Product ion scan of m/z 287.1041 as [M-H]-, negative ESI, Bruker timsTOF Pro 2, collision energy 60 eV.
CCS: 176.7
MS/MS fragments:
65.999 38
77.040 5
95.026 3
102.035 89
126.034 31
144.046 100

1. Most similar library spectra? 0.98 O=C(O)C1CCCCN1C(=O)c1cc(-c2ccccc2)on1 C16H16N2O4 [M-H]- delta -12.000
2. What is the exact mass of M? 288.1110
3. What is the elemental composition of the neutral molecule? C15H16N2O4
4. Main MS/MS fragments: 144.046 C9H6NO-; 126.034 C9H4N-; 65.999 C3NO-
5. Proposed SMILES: CC(C)C(NC(=O)c1cc(-c2ccccc2)on1)C(=O)O
6. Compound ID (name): 3-methyl-2-[(5-phenyl-1,2-oxazol-3-yl)formamido]butanoic acid
